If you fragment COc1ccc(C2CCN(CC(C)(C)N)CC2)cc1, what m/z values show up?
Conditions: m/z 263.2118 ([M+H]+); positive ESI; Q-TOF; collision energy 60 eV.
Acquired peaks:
ProductMz Relative
-------------------
133.065   999
121.065   601
91.055    560
118.042   540
103.055   457
77.040    303
131.050   301
115.055   254
CCS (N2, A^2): 167.6
